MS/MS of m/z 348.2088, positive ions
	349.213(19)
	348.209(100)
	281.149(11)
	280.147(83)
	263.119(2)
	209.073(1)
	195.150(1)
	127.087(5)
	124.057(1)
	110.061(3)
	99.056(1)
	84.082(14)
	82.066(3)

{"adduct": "[M+H]+", "candidate_formulas": "C21H30ClNO (-0.2 ppm), C16H27F2N3O3 (-1.5 ppm), C19H26FN3O2 (+1.8 ppm), C16H30ClF4N (+3.6 ppm), C18H34ClNOS (-9.9 ppm); 29 CHNOPSFCl formulas within 10 ppm", "formula": "C19H26FN3O2", "fragments": "280.147 C14H19FN3O2+, 127.087 C6H11N2O+, 84.082 C5H10N+", "diagnostic_ions": "84.082 = tetrahydropyridinium (piperidine type)", "smiles": "CC(C)=CCN1CCC(NC(=O)C(=O)Nc2ccc(C)c(F)c2)CC1", "instrument": "Bruker timsTOF Pro 2", "collision_energy": "20/40/60 eV combined", "ccs": "193.9"}
